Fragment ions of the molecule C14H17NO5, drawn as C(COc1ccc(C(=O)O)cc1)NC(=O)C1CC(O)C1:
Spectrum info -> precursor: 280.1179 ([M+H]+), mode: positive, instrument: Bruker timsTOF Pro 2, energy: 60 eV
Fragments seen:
121.029	100
77.039	98
93.035	75
91.055	73
98.060	24
124.076	18
122.061	14
80.049	14
81.058	13
95.050	10
84.046	10
96.080	9
